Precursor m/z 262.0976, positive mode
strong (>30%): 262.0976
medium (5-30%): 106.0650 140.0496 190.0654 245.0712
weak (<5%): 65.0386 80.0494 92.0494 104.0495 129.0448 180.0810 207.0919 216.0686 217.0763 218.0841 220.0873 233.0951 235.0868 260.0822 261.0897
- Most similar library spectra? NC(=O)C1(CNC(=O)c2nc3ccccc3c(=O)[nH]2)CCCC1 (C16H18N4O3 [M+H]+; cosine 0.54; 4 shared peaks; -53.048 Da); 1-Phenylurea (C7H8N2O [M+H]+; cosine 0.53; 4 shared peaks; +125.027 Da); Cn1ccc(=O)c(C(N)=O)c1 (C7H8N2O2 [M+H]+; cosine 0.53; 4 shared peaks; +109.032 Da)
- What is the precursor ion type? [M+H]+
- Candidate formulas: C16H11N3O (+0.4 ppm), C10H16ClF4N (-1.6 ppm), C8H15N5O3S (+2.9 ppm), C13H12FN3O2 (-4.0 ppm), C7H17ClFN3O4 (+4.4 ppm); 8 CHNOPSFCl formulas within 5 ppm
- Formula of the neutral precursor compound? C16H11N3O
- Annotated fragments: 245.0712 C16H9N2O+, 216.0686 C15H8N2+
- Annotated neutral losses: H3N (ammonia) to 245.0712
- Compound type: Phenoxazines
- Key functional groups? aniline nitrogen; benzene ring
- What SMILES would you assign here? c12ccc(N)cc1oc1cc(=N)c3ccccc3c-1n2
- Which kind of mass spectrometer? Orbitrap ID-X
- CE: stepped or merged NCE 20/60/75
